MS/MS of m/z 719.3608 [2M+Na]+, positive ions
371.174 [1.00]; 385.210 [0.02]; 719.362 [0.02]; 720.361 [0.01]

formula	C19H25FN2O3
fragments	371.174 C19H25FN2NaO3+
instrument	Bruker timsTOF Pro 2
collision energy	20/40/60 eV combined
ccs	266.5
